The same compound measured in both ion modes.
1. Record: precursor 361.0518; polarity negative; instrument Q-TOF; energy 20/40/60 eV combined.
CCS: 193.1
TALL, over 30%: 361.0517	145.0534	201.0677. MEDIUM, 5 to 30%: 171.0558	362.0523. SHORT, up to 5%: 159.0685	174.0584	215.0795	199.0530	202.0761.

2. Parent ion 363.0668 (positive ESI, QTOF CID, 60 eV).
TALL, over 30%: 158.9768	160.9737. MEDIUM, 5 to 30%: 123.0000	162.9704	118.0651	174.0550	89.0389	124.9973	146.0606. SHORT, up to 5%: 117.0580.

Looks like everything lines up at 362.0591 from 361.0518 as [M-H]-, 362.0595 from 363.0668 as [M+H]+ neutral.
So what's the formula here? C18H16Cl2N2O2
Which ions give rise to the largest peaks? from the [M+H]+ precursor, 174.0550 C10H8NO2+; 158.9768 C7H5Cl2+; 123.0000 C7H4Cl+; 118.0651 C8H8N+; 89.0389 C7H5+
Best-matching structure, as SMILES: CN(Cc1ccc(Cl)cc1Cl)C(=O)c1ccc2c(c1)CCC(=O)N2
